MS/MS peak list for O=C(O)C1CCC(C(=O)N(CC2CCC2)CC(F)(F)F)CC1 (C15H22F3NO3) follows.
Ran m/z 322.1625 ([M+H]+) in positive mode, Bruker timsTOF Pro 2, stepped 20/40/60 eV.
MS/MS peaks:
LARGE, >30%: 322.163 [C15H23F3NO3+] 254.100 [C10H15F3NO3+]. MEDIUM, 5-30%: 81.071 [C6H9+] 137.061 236.090 [C10H13F3NO2+] 109.066 79.055 208.095 [C9H13F3NO+]. SMALL, <5%: 190.085 [C11H12NO2+] 218.080 [C10H11F3NO+] 188.089 162.053 [C7H7F3N+] 106.011 [C3H2F2NO+] 127.076 [C7H11O2+].
CCS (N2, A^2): 172.4
